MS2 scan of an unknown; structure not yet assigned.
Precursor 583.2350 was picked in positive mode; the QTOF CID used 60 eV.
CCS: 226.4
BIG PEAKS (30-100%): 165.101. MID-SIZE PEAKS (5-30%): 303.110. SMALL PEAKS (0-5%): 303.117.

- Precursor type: [2M+Na]+
- Monoisotopic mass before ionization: 280.1223
- The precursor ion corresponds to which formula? C28H34F2N4NaO6+
- Main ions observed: 165.101 C7H14N2NaO+
- Which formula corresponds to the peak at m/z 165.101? C7H14N2NaO+
- Formula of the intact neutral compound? C14H17FN2O3
- Ring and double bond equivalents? 7
- Contained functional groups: amide, phenol, benzene ring, aryl fluoride
- 2D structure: NC(=O)CN(C(=O)c1c(O)cccc1F)C1CCCC1
